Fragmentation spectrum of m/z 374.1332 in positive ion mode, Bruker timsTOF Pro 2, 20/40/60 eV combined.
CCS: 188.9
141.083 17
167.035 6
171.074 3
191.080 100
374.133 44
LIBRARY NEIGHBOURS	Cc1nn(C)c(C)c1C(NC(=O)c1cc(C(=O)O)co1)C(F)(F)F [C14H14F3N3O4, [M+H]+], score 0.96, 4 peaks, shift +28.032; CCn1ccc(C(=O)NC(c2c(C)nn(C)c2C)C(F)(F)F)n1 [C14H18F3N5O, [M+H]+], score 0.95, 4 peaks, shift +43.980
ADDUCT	[M+H]+
NEUTRAL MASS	373.1249
FORMULA	C16H18F3N3O4
SMILES	CCc1oc(C(=O)NC(c2c(C)nn(C)c2C)C(F)(F)F)cc1C(=O)O
